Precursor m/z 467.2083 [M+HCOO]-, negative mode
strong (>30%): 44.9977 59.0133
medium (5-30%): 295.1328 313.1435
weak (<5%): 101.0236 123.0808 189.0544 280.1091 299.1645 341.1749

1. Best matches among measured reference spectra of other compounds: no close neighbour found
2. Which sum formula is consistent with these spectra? C23H31FO6
3. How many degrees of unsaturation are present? 8
4. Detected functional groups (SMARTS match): ester; ketone; alcohol; steroid-type tetracycle
5. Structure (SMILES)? CC(=O)OCC(=O)C1(O)CCC2C3CCC4=CC(=O)CCC4(C)C3(F)C(O)CC21C
6. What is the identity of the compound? Fludrocortisone acetate
7. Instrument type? Orbitrap ID-X
8. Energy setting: NCE 60%
